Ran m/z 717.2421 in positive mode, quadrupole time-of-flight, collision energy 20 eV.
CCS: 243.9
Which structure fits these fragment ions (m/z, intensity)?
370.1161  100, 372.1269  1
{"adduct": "[2M+Na]+", "neutral_mass": "347.1257", "formula": "C15H17F4N3O2"}
